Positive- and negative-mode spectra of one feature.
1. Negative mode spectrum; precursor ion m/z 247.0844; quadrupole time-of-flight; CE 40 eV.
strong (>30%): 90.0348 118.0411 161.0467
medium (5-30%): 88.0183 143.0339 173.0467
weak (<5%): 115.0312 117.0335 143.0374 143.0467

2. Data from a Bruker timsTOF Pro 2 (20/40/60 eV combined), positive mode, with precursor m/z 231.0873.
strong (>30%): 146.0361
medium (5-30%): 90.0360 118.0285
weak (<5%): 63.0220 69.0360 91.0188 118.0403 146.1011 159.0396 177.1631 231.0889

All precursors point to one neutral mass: 248.0917 from 247.0844 as [M-H]-; 248.0906 from 231.0873 as [M+H-H2O]+.
{"formula": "C11H12N4O3", "fragments": "from the [M-H]- precursor, 173.0467 C8H5N4O-; 161.0467 C7H5N4O-; 118.0411 C6H4N3-", "smiles": "CC(CNC(=O)c1ccc2[nH]nnc2c1)C(=O)O"}
